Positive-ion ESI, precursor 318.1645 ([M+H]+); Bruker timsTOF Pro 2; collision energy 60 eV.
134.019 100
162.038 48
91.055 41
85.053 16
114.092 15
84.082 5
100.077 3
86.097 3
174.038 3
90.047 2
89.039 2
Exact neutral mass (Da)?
317.1562
Possible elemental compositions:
C9H25ClFN7S (+2.4 ppm), C17H23N3OS (+3.3 ppm), C14H19N7O2 (-8.8 ppm), C9H22ClF2N7O (+9.4 ppm), C8H22F2N7O2P (+10.0 ppm); 31 CHNOPSFCl formulas within 10 ppm
Which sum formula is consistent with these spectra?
C17H23N3OS
How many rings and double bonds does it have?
8
What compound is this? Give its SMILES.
CCN1CCOC(CNCc2nc(-c3ccccc3)cs2)C1
